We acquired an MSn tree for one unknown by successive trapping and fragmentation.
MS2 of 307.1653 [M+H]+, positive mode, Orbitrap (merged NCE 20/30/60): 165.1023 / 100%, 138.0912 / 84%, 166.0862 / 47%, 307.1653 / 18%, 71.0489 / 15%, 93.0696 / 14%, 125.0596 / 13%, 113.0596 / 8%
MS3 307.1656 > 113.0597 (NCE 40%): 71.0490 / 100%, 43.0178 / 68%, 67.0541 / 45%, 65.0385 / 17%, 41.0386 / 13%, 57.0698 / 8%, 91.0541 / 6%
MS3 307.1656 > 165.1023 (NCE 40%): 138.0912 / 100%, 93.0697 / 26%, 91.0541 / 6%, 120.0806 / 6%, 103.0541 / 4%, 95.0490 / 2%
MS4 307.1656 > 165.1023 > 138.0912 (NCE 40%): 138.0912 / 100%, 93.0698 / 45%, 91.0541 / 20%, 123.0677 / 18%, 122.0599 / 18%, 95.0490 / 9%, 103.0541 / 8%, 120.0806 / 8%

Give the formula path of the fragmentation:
C16H23N2O4+ -(C10H14N2O2)-> C6H9O2+
C16H23N2O4+ -(C7H10O3)-> C9H13N2O+ -(CHN)-> C8H12NO+
Q: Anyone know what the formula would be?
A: C16H22N2O4
Q: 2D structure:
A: CC(C)c1ccc(C(=O)NC2(CC(=O)O)CCOCC2)nc1
